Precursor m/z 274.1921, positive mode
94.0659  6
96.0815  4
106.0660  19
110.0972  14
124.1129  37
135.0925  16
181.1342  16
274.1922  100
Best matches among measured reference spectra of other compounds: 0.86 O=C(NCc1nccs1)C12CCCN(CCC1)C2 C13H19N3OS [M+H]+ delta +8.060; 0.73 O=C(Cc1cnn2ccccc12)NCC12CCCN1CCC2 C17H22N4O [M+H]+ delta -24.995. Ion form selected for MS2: [M+H]+. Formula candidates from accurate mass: C16H23N3O (+2.6 ppm), C14H28NO2P (-3.4 ppm), C15H28ClNO (-4.1 ppm); 7 CHNOPSFCl formulas within 10 ppm. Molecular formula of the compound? C16H23N3O. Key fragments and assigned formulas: 135.0925 C8H11N2+; 124.1129 C8H14N+; 106.0660 C7H8N+. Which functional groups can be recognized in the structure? amide, tertiary amine, pyridine, piperidine. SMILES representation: O=C(NCCc1ccccn1)C12CCCN(CCC1)C2. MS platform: Bruker timsTOF Pro 2. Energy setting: stepped 20/40/60 eV. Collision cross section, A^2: 168.7.
